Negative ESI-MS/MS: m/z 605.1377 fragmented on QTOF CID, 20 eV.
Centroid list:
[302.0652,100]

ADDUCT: [2M-H]-
FORMULA: C13H12F3NO4
